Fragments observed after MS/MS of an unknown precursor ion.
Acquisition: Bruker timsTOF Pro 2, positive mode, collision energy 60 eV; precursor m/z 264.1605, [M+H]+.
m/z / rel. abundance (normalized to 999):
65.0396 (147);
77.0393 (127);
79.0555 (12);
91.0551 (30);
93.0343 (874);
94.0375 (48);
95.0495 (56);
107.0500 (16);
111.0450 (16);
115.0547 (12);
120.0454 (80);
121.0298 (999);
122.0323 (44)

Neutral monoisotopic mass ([M+H]+): 264.1605 - 1.0073 = 263.1532 Da
10 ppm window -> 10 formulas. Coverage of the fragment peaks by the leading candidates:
C12H22FNO4 -0.2 ppm, 93%
C8H21N7OS +1.5 ppm, 50%
C15H21NO3 +4.1 ppm, 96%
C10H22ClN5O +7.4 ppm, 41%
C8H18FN7O2 +10.0 ppm, 56%
Best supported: C15H21NO3, mass error +4.1 ppm, RDBE 6.
Main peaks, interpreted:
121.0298 C7H5O2+, loss of C8H17NO
120.0454 C7H6NO+, loss of C8H16O2
93.0343 C6H5O+, loss of C9H17NO2
77.0393 C6H5+, loss of C9H17NO3; phenyl
65.0396 C5H5+, loss of C10H17NO3
Give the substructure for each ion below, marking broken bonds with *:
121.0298 *Oc1ccc(C(*)=O)cc1
120.0454 *NC(=O)c1ccc(*)cc1
93.0343 *Oc1ccc(*)cc1
77.0393 *c1ccc(*)cc1
This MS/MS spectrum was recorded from CCNC(=O)c1ccc(OC2CC(OCC)C2)cc1, which has the formula C15H21NO3.
